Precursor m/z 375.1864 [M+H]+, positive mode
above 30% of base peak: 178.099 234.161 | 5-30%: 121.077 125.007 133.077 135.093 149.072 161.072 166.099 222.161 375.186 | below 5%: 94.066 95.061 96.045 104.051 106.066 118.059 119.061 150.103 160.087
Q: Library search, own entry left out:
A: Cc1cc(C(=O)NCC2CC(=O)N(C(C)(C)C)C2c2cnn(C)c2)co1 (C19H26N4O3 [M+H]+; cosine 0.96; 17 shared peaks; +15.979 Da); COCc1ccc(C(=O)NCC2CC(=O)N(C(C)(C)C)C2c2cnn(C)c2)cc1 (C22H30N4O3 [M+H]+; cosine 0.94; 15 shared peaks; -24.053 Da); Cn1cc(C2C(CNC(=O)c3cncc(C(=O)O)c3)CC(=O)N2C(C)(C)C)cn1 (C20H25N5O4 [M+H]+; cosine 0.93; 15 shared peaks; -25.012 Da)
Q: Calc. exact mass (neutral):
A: 374.1776
Q: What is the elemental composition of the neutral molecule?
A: C19H26N4O2S
Q: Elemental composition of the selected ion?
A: C19H27N4O2S+
Q: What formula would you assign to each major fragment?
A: 234.161 C13H20N3O+, 222.161 C12H20N3O+, 178.099 C9H12N3O+, 166.099 C8H12N3O+, 161.072 C9H9N2O+, 133.077 C8H9N2+, 125.007 C6H5OS+, 121.077 C7H9N2+
Q: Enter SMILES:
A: Cc1cc(C(=O)NCC2CC(=O)N(C(C)(C)C)C2c2cnn(C)c2)cs1
Q: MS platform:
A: Bruker timsTOF Pro 2
Q: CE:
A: 20/40/60 eV combined
Q: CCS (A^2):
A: 191.9
